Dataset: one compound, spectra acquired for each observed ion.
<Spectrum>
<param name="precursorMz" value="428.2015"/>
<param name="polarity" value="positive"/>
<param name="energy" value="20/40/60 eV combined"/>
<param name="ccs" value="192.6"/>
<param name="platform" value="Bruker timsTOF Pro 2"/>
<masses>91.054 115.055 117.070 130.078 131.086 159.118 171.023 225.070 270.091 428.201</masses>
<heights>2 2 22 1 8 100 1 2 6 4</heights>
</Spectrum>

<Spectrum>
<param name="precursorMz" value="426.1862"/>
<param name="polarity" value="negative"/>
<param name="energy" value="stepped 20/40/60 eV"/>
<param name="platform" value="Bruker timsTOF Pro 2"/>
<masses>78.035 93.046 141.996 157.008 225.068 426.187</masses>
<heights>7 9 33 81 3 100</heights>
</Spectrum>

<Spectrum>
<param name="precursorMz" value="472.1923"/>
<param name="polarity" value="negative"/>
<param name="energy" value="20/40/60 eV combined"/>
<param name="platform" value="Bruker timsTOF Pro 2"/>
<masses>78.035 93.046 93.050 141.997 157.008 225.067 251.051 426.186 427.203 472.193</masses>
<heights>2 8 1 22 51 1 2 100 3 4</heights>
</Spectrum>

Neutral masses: 427.1942 from 428.2015 as [M+H]+; 427.1935 from 426.1862 as [M-H]-; 427.1941 from 472.1923 as [M+HCOO]-.
FORMULA	C23H29N3O3S
FRAGMENTS	from the [M+H]+ precursor, 159.118 C12H15+; 131.086 C10H11+; 117.070 C9H9+
SMILES	CC(NC(=O)C1CCN(S(=O)(=O)c2cccnc2)CC1)c1ccc2c(c1)CCCC2
NAME	1-(pyridine-3-sulfonyl)-N-[1-(5,6,7,8-tetrahydronaphthalen-2-yl)ethyl]piperidine-4-carboxamide
